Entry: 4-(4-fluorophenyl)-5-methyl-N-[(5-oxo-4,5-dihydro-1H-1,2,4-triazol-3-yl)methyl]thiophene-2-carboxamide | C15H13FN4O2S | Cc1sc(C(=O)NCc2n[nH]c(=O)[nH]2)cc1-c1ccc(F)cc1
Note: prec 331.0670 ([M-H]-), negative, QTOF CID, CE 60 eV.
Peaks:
68.014: 11 | 96.004: 14 | 151.002: 14 | 159.061: 62 | 189.017: 11 | 190.025: 100 | 190.032: 14
